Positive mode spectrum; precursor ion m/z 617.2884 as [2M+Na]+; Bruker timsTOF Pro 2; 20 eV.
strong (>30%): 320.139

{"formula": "C14H20FN3O3", "precursor_ion": "C28H40F2N6NaO6+"}
